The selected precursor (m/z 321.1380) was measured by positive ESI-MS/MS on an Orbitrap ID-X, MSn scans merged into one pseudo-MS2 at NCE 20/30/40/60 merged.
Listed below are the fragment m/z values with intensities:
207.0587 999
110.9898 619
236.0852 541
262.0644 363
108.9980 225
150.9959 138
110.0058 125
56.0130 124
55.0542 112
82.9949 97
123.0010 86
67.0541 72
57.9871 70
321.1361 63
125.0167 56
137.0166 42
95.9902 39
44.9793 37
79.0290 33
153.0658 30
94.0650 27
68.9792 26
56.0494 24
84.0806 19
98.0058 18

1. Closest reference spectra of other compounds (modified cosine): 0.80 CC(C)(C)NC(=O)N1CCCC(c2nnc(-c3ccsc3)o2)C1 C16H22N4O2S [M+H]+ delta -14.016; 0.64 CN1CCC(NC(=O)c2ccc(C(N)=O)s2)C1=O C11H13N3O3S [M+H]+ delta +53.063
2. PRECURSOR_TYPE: [M+H]+
3. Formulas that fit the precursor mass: C15H20N4O2S (+0.1 ppm), C15H26ClO3P (-0.3 ppm), C16H26Cl2O2 (-0.8 ppm), C15H17F5N2 (-1.5 ppm); 23 CHNOPSFCl formulas within 5 ppm
4. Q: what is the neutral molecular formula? C15H20N4O2S
5. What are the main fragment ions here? 262.0644 C12H12N3O2S+, 236.0852 C11H14N3OS+, 207.0587 C10H11N2OS+
6. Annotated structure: C(=O)(NC(C)C)N1CCCC(c2nnc(-c3cccs3)o2)C1
